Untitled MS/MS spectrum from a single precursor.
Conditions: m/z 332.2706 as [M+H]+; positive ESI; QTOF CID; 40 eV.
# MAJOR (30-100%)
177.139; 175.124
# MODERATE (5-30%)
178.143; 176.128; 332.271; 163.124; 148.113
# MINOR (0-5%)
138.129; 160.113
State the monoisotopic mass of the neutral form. 331.2624. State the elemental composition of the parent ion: C20H34N3O+. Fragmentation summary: 177.139 C11H17N2+; 175.124 C11H15N2+; 163.124 C10H15N2+; 138.129 C9H16N+. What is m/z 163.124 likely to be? C10H15N2+. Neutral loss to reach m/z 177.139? C9H17NO. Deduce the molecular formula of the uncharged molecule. C20H33N3O. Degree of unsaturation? 6. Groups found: alcohol, secondary amine, aniline nitrogen, pyridine, piperidine. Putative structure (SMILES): CC(C)C1(O)CCC(NCc2ccc(N3CCCCC3)nc2)CC1.
